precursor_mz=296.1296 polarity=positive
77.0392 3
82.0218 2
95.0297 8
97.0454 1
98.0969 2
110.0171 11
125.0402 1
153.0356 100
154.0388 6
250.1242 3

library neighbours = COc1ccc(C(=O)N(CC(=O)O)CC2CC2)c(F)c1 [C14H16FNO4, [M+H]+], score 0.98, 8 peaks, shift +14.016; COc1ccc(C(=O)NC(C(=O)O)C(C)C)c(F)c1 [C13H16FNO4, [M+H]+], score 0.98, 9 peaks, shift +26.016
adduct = [M+H]+
neutral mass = 295.1220
candidate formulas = C15H18FNO4 (+1.1 ppm), C8H18FN7O2S (-1.2 ppm), C16H19F2NS (+5.7 ppm), C13H18ClN5O (+7.9 ppm); 27 CHNOPSFCl formulas within 10 ppm
formula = C15H18FNO4
neutral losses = CH2O2 (formic acid (or H2O + CO)) to 250.1242
smiles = COc1ccc(C(=O)N2CCCC(C)C2C(=O)O)c(F)c1
instrument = Bruker timsTOF Pro 2
collision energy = 20/40/60 eV combined
ccs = 163.3
